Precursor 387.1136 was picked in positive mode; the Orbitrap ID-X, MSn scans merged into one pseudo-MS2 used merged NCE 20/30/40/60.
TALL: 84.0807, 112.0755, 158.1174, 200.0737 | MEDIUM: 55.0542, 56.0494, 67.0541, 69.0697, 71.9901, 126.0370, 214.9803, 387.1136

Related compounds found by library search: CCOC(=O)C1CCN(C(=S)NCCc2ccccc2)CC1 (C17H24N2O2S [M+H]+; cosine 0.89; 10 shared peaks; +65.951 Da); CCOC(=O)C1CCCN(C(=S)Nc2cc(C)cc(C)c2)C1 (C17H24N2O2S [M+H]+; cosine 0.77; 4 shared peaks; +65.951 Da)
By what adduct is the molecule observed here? [M+H]+
Neutral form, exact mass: 386.1067
Assigned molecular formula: C17H23ClN2O4S
Rings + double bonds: 7
Suggested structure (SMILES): CCOC(=O)C1CCN(C(=S)Nc2cc(OC)c(Cl)cc2OC)CC1
Which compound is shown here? ethyl 1-[(4-chloro-2,5-dimethoxyphenyl)carbamothioyl]piperidine-4-carboxylate
